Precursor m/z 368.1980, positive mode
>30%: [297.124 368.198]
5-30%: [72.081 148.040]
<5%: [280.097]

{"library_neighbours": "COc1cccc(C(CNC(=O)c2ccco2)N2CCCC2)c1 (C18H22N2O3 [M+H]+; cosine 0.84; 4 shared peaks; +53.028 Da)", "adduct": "[M+H]+", "neutral_mass": "367.1896", "formula": "C21H25N3O3", "neutral_losses": "C4H9N (pyrrolidine) to 297.124", "groups": "amide, methoxy, tertiary amine, benzene ring, pyrrolidine", "smiles": "COc1cccc(C(CNC(=O)c2cccc(C(N)=O)c2)N2CCCC2)c1", "instrument": "Bruker timsTOF Pro 2", "collision_energy": "20 eV", "ccs": "193.4"}
